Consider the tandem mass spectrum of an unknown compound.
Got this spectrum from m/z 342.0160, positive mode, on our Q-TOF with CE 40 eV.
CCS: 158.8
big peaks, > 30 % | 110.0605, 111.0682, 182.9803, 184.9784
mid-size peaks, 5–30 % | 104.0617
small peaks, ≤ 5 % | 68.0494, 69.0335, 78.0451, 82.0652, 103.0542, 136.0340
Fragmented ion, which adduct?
[M+H]+
Formula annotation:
C14H16BrNO2S
Substructure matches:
benzene ring; aryl bromide
Tentative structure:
Cc1cc(Br)ccc1CS(=O)Cc1nc(C)c(C)o1
